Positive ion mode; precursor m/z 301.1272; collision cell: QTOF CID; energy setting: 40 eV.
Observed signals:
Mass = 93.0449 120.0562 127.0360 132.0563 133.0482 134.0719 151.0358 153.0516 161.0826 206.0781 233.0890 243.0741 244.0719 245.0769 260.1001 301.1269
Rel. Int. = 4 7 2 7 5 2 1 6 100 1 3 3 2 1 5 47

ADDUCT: [M+H]+
FORMULA: C16H14F2N4
SMILES: Cc1nc(N2CCc3ccc(F)c(F)c3C2)c2cc[nH]c2n1
